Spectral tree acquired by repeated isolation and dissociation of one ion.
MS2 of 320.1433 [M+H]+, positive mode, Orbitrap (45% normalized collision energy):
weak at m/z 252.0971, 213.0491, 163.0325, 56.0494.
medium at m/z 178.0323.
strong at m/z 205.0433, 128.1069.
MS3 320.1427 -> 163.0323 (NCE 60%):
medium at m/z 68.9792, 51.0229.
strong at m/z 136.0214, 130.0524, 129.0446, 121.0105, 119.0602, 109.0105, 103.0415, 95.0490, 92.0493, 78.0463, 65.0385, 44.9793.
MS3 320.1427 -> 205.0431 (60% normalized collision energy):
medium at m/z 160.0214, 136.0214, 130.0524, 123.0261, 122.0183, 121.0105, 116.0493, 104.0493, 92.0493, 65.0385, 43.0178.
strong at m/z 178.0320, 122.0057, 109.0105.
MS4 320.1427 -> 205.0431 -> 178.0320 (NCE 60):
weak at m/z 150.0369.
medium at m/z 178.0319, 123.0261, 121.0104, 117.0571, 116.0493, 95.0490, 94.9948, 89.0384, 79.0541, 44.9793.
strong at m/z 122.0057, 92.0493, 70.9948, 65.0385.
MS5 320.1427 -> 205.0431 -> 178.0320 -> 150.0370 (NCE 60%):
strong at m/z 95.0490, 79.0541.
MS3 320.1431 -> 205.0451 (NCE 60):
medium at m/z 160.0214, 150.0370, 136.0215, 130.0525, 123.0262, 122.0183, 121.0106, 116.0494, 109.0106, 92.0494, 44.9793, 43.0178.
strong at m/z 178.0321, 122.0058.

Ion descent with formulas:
C16H22N3O2S+ -(C8H15NO2)-> C8H7N2S+
C16H22N3O2S+ -(C6H13NO)-> C10H9N2OS+ -(CHN)-> C9H8NOS+ -(CO)-> C8H8NS+
So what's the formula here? C16H21N3O2S
Annotated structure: CC1OCCN(Cc2nc3sc4c(c3c(=O)[nH]2)CCC4)C1C
